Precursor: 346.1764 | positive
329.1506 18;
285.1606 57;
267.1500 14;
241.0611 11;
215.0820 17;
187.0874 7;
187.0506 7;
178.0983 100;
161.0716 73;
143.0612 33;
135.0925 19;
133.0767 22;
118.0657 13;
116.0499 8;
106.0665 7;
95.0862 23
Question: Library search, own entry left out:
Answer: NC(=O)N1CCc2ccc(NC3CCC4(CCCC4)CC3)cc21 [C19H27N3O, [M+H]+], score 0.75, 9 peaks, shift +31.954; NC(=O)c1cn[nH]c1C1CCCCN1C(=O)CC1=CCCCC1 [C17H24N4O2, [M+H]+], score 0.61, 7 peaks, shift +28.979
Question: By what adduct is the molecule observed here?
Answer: [M+H]+
Question: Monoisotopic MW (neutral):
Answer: 345.1689
Question: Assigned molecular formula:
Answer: C18H23N3O4
Question: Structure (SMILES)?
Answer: NC(=O)N1CCc2ccc(NC(=O)C3(C(=O)O)CCCCCC3)cc21
Question: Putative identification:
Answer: 1-[(1-carbamoyl-2,3-dihydro-1H-indol-6-yl)carbamoyl]cycloheptane-1-carboxylic acid
Question: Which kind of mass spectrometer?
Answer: Bruker timsTOF Pro 2
Question: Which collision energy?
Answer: stepped 20/40/60 eV
Question: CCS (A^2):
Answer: 189.5
